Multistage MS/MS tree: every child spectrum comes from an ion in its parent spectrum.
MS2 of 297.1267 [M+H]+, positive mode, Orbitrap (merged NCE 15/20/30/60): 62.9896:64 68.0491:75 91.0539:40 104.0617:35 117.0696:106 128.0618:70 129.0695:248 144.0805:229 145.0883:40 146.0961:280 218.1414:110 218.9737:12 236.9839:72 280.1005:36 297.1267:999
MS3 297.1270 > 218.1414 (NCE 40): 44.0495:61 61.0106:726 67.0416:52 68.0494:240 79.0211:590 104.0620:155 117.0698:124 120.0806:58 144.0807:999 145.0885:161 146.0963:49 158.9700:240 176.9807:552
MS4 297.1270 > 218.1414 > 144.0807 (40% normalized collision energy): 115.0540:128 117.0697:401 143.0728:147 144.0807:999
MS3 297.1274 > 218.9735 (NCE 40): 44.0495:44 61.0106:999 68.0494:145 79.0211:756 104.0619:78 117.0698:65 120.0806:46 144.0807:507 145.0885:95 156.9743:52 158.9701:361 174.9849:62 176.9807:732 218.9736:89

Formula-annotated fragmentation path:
C14H21N2O3S+ -(CH3O2S)-> C13H18N2O+ -(C3H8NO)-> C10H10N+
What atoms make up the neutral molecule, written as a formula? C14H20N2O3S
Compound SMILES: CC(C(=O)N1CC(N)C(c2ccccc2)C1)S(C)(=O)=O
